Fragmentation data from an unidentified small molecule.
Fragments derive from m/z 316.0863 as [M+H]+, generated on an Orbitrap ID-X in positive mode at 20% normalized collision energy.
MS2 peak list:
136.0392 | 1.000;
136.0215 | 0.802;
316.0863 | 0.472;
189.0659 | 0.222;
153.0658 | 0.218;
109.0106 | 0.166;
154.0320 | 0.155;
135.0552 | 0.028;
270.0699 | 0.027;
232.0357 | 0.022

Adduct [M+H]+ -> M = 316.0863 - 1.0073 = 315.0790 Da
Of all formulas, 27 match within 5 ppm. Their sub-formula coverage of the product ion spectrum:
C14H13N5O2S +0.1 ppm, 99%
C11H11F2N5O4 +3.5 ppm, 56%
C11H14FN5O3S -3.5 ppm, 98%
C13H17NO6S +4.3 ppm, 80%
The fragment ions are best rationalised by C14H13N5O2S (delta +0.1 ppm, RDBE 11).
Product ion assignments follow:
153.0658 C7H9N2O2+, loss of C7H5N3S
136.0392 C7H6NO2+, loss of C7H8N4S
Fragment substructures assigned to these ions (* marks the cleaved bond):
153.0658 *NC(=O)c1cccnc1OC
136.0392 *C(=O)c1cccnc1OC
It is 2-methoxy-N-{[1-(thiophen-3-yl)-1H-1,2,3-triazol-4-yl]methyl}pyridine-3-carboxamide, C14H13N5O2S; SMILES string COc1ncccc1C(=O)NCc1cn(-c2ccsc2)nn1.
